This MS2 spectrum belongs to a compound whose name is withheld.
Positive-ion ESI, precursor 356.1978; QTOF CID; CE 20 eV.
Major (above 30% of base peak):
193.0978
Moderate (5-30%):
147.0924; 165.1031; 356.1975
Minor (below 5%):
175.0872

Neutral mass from [M+H]+: 356.1978 - 1.0073 = 355.1905 Da.
Exam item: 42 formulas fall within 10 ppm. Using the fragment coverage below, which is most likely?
C17H26FN3O4 -0.6 ppm, 100%
C13H25N9OS +0.7 ppm, 100%
C20H25N3O3 +2.6 ppm, 100%
C15H26ClN7O +5.0 ppm, 100%
C14H26N7O2P +5.5 ppm, 100%
Rather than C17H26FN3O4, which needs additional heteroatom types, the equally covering C20H25N3O3 is selected (+2.6 ppm, RDBE 10).
Which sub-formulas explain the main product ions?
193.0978 C10H13N2O2+, loss of C10H13NO
165.1031 C9H13N2O+, loss of C11H13NO2
147.0924 C9H11N2+, loss of C11H15NO3
Record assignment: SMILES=CC1COc2ccccc2CN1C(=O)c1cn(C)nc1C1CCOCC1; formula=C20H25N3O3
